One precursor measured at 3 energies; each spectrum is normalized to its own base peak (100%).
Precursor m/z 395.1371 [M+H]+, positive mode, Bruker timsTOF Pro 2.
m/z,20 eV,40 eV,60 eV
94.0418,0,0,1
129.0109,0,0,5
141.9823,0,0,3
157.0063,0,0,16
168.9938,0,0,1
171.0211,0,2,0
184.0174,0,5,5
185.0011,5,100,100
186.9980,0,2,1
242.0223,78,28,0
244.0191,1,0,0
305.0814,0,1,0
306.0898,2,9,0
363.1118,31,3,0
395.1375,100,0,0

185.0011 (C8H6ClO3+) becomes the base peak at high energy, while 395.1375 (C19H24ClN2O5+) holds that role at low energy.
- Elemental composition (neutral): C19H23ClN2O5
- Substance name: 2-(2-chloro-6-methoxy-4-{2-methoxy-4-azatricyclo[4.2.1.0,3,7]nonane-4-carbonyl}phenoxy)acetamide
- Structure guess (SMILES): COc1cc(C(=O)N2CC3CC4CC3C2C4OC)cc(Cl)c1OCC(N)=O
